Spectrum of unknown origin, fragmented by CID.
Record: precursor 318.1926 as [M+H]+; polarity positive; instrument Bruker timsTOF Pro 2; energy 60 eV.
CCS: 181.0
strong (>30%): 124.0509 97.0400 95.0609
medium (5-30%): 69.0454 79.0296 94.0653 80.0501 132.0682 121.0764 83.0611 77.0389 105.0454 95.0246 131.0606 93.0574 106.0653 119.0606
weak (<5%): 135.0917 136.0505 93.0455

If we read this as [M+H]+, the neutral should be 318.1926 - 1.0073 = 317.1853 Da.
Tolerance 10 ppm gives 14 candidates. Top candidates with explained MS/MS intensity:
C16H23N5O2 +0.5 ppm, 100%
C13H24FN5O3 -3.1 ppm, 94%
C11H24ClN9 +3.2 ppm, 76%
C14H28N3O3P -4.7 ppm, 94%
Scoring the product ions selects C16H23N5O2 (mass error +0.5 ppm, RDBE 8).
Observed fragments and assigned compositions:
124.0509 C5H6N3O+, loss of C11H18N2O
97.0400 C4H5N2O+, loss of C12H19N3O
95.0609 C5H7N2+, loss of C11H17N3O2
94.0653 C6H8N+, loss of C10H16N4O2
80.0501 C5H6N+, loss of C11H18N4O2
79.0296 C4H3N2+, loss of C12H21N3O2
69.0454 C3H5N2+, loss of C13H19N3O2
Fragment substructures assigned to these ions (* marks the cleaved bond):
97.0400 *Oc1nccnc1*
95.0609 *C(*)c1cnn(C)c1
79.0296 *c1cnn(C)c1
69.0454 *c1cnn(*)c1
Final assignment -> [(3S,4R)-4-(1-methyl-1H-pyrazol-4-yl)-1-[3-(propan-2-yloxy)pyrazin-2-yl]pyrrolidin-3-yl]methanol, C16H23N5O2, CC(C)Oc1nccnc1N1CC(CO)C(c2cnn(C)c2)C1
